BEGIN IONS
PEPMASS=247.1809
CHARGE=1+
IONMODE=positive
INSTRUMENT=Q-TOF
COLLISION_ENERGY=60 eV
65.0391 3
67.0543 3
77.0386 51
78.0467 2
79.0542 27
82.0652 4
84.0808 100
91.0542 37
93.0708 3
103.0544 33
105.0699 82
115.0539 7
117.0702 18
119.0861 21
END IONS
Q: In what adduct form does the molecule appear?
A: [M+H]+
Q: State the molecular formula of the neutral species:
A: C15H22N2O
Q: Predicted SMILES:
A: C(=O)(CCc1ccccc1C)N1CCCC(N)C1
